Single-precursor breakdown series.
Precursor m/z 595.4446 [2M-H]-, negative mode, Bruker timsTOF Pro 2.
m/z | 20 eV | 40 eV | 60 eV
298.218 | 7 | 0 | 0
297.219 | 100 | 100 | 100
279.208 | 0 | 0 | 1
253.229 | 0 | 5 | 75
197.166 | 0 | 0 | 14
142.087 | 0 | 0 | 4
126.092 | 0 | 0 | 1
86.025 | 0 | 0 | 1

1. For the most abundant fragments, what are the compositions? 297.219 C16H29N2O3-; 253.229 C15H29N2O-; 197.166 C11H21N2O-
2. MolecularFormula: C16H30N2O3
3. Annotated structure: C(C)(CC)N(CC(=O)O)CC(=O)NC1CCCC(C)C1C
4. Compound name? 2-[(butan-2-yl)({[(2,3-dimethylcyclohexyl)carbamoyl]methyl})amino]acetic acid
